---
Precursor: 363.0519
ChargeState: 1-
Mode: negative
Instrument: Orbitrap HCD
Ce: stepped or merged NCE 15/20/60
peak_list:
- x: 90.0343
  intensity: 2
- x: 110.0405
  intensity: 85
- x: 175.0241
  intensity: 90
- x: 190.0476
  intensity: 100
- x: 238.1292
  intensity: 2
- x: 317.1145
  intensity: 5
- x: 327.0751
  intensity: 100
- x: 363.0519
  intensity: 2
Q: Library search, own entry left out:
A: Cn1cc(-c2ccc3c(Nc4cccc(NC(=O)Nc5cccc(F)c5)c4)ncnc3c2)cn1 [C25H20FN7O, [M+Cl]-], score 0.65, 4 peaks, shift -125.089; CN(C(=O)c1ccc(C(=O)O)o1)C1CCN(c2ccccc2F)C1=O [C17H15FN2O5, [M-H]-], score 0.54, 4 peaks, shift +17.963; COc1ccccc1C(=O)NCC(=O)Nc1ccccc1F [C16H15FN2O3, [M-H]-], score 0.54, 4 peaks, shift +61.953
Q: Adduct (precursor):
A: [M+Cl]-
Q: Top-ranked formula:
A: C15H12F4N2O2
Q: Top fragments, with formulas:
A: 327.0751 C15H11F4N2O2-; 110.0405 C6H5FN-
Q: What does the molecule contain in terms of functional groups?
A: methoxy, urea, benzene ring, trifluoromethyl, aryl fluoride
Q: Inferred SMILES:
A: COc1ccc(C(F)(F)F)cc1NC(=O)Nc1ccccc1F
